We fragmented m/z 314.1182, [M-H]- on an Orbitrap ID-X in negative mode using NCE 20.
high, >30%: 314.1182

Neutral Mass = 315.1253
Candidate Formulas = C13H21N3O4S (+0.6 ppm), C14H14FN7O (+3.5 ppm), C14H17N7S (-3.6 ppm); 22 CHNOPSFCl formulas within 5 ppm
Formula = C13H21N3O4S
Rdbe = 5
